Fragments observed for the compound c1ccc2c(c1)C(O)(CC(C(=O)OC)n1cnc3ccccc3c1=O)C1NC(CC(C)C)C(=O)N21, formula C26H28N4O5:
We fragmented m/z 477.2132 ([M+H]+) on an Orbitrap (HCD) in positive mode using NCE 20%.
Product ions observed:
477.213/100 "C26H29N4O5+"
285.160/28 "C17H21N2O2+"
331.165/22 "C18H23N2O4+"
147.055/19 "C8H7N2O+"
271.144/18 "C16H19N2O2+"
332.102/9 "C19H14N3O3+"
199.050/8 "C11H7N2O2+"
120.044/6 "C7H6NO+"
186.055/5 "C11H8NO2+"
